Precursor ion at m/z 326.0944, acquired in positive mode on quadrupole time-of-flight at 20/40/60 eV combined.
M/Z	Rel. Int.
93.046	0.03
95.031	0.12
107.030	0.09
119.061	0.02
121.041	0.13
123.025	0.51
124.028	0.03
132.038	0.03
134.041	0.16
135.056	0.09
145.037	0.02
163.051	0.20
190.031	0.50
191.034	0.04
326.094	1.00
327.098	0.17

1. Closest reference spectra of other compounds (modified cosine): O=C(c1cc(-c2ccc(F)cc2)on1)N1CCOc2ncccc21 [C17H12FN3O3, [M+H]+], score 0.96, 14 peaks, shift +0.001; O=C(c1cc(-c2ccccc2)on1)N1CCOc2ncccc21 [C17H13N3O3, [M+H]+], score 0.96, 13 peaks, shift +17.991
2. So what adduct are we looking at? [M+H]+
3. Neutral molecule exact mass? 325.0863
4. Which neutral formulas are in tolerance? C17H12FN3O3 (+2.6 ppm), C13H16F4NO2P (+5.1 ppm), C7H18F3N5O2S2 (+5.3 ppm), C17H12F5N (-5.7 ppm), C10H15N9S2 (-6.3 ppm); 67 CHNOPSFCl formulas within 10 ppm
5. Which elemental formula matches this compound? C17H12FN3O3
6. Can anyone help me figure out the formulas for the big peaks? 190.031 C10H5FNO2+; 134.041 C8H5FN+
7. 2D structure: O=C(c1cc(-c2ccccc2F)on1)N1CCOc2ncccc21
